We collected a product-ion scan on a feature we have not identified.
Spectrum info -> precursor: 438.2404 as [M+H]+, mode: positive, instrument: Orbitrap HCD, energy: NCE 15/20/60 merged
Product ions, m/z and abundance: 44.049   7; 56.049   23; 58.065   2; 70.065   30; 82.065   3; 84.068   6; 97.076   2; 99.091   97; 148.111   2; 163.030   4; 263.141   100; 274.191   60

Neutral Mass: 437.2339
Precursor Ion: C23H29FN7O+
Fragments: 274.191 C16H24N3O+; 263.141 C12H16FN6+; 99.091 C5H11N2+; 70.065 C4H8N+; 56.049 C3H6N+
Formula: C23H28FN7O
Smiles: CC(C)(C)c1ccc(NC(=O)N2CCN(Cc3nnnn3-c3ccc(F)cc3)CC2)cc1
